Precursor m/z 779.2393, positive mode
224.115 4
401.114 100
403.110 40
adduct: [2M+Na]+
neutral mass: 378.1247
formula: C21H19ClN4O
instrument: Bruker timsTOF Pro 2
collision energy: 60 eV
ccs: 264.4
